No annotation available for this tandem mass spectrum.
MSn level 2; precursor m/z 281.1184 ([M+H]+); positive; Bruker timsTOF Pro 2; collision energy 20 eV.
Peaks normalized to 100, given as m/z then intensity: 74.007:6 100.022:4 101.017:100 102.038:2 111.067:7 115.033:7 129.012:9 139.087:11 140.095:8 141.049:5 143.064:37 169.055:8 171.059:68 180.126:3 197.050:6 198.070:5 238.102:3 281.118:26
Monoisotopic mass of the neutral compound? 280.1106. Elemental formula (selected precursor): C11H17N6OS+. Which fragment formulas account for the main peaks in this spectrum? 171.059 C7H11N2OS+; 143.064 C6H11N2S+; 139.087 C7H11N2O+; 129.012 C4H5N2OS+; 101.017 C3H5N2S+. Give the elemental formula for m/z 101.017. C3H5N2S+. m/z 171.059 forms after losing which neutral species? C4H6N4. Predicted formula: C11H16N6OS. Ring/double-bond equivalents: 7. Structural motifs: thioether. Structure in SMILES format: C=CCn1nnnc1SC(C)c1nc(C(C)C)no1.
